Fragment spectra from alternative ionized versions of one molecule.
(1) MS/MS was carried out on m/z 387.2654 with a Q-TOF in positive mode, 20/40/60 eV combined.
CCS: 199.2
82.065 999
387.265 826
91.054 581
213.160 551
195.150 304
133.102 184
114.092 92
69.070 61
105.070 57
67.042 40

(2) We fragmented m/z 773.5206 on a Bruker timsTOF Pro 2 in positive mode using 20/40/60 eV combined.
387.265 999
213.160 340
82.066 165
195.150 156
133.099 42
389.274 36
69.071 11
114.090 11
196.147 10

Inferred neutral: 386.2581 from 387.2654 as [M+H]+, 386.2567 from 773.5206 as [2M+H]+
What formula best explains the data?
C23H34N2O3
Peak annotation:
from the [2M+H]+ precursor, 387.265 C23H35N2O3+, 213.160 C11H21N2O2+, 195.150 C11H19N2O+, 133.099 C10H13+, 82.066 C5H8N+
Best-matching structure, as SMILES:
CC(C)C(CC(=O)N1CCC(O)(CNC(=O)C2(C)CCC2)C1)c1ccccc1
